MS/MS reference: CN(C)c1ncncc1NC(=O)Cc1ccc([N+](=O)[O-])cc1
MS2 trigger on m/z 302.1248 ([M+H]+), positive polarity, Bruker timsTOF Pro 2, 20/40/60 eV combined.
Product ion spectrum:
Tall: m/z 165.0777 [C7H9N4O+]	302.1254 [C14H16N5O3+]
Medium: m/z 96.0559 [C4H6N3+]	109.0637	123.0668 [C5H7N4+]	137.0826 [C6H9N4+]	139.0981 [C6H11N4+]	256.1322 [C14H16N4O+]
Short: m/z 95.0480	138.0901	211.0741	257.0673 [C12H9N4O3+]
Collision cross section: 172.2
